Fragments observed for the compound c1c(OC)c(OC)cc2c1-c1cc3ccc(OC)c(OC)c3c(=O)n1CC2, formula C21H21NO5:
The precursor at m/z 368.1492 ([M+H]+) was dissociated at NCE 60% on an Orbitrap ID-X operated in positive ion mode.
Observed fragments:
266.0811 2
291.0892 3
292.0971 2
294.0764 8
295.0841 5
308.0918 2
310.1075 58
322.0708 5
323.0787 4
324.1231 5
336.1231 2
338.1023 100
